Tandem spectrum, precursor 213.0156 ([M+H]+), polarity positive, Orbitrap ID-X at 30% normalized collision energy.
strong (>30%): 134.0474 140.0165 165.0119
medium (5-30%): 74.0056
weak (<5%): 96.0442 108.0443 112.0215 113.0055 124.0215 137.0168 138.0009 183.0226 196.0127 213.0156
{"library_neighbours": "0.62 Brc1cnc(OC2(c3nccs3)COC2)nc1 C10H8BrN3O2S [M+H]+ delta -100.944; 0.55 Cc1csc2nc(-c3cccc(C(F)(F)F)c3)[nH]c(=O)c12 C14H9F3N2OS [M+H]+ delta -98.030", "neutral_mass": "212.0078", "candidate_formulas": "C10H3F3O2 (-0.9 ppm), C6H9ClO6 (-2.1 ppm), C8H8N2OS2 (+2.4 ppm), C7H10ClFO2S (+4.3 ppm); 8 CHNOPSFCl formulas within 5 ppm", "formula": "C8H8N2OS2", "fragments": "165.0119 C7H5N2OS+; 140.0165 C6H6NOS+; 124.0215 C6H6NS+; 112.0215 C5H6NS+; 74.0056 C2H4NS+", "smiles": "CSC1=N[S+]([O-])c2ccccc2N1"}
